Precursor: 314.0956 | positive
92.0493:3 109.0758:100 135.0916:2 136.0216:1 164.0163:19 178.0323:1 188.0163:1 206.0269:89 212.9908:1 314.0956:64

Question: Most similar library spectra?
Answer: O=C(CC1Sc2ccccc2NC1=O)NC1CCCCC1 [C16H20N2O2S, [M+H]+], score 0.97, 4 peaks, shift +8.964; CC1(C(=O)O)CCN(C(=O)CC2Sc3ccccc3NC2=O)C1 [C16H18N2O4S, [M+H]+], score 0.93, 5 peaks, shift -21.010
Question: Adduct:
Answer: [M+H]+
Question: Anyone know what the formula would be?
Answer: C16H15N3O2S
Question: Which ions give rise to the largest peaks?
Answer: 206.0269 C10H8NO2S+; 164.0163 C8H6NOS+; 109.0758 C6H9N2+
Question: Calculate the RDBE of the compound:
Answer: 11
Question: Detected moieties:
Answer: amide, lactam, thioether, benzene ring, pyridine
Question: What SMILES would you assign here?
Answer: n1cccc(CNC(=O)CC2Sc3ccccc3NC2=O)c1
Question: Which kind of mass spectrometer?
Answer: Orbitrap ID-X
Question: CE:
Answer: 20% (normalized)
